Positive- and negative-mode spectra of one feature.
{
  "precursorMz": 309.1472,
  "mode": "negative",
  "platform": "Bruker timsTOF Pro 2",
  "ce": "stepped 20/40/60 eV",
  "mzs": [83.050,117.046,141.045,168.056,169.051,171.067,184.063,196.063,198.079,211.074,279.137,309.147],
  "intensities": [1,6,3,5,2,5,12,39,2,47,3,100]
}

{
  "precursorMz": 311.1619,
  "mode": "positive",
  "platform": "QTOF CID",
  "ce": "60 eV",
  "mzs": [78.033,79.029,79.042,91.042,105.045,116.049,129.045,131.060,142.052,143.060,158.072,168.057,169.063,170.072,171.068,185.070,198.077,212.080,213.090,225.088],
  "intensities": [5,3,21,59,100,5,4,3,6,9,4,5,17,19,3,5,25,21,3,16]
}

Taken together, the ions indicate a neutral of 310.1545 from 309.1472 as [M-H]-; 310.1546 from 311.1619 as [M+H]+.
Formula	C16H18N6O
Fragments	from the [M+H]+ precursor, 225.088 C11H9N6+; 198.077 C10H8N5+; 79.042 C5H5N+; 78.033 C5H4N+
Smiles	C1(C(CO)CNc2ccc3nnc(-c4ccncc4)n3n2)CC1
